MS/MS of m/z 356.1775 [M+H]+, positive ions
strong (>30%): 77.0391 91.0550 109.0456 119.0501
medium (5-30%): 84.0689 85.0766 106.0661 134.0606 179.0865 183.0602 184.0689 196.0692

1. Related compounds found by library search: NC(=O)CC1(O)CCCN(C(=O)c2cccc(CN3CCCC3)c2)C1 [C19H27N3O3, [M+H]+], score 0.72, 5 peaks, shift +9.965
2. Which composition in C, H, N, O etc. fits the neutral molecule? C20H22FN3O2
3. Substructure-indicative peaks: 109.0456 = fluorobenzyl; 77.0391 = phenyl
4. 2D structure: NCc1cccc(C(=O)N2CCN(C(=O)Cc3ccccc3F)CC2)c1
5. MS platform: Bruker timsTOF Pro 2
6. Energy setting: 60 eV
7. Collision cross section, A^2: 174.6
